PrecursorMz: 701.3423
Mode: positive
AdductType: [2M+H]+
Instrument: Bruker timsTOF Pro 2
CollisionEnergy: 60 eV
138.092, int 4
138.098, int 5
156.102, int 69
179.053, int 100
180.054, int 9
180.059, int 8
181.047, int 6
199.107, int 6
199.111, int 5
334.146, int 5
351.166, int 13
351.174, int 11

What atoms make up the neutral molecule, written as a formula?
C18H26N2O3S
Which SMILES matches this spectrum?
CC1CCc2c(C(=O)NCC3CCC(C(=O)N(C)C)O3)csc2C1
Compound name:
N,N-dimethyl-5-{[(6-methyl-4,5,6,7-tetrahydro-1-benzothiophen-3-yl)formamido]methyl}oxolane-2-carboxamide
